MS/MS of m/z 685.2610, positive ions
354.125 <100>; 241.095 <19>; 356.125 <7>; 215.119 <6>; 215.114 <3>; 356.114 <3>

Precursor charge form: [2M+Na]+
Give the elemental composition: C17H21N3O2S
Name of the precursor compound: N-{3-[({[(thiophen-2-yl)methyl]carbamoyl}amino)methyl]phenyl}butanamide
Top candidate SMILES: CCCC(=O)Nc1cccc(CNC(=O)NCc2cccs2)c1
Which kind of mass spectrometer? Bruker timsTOF Pro 2
Energy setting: 60 eV
CCS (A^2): 250.6
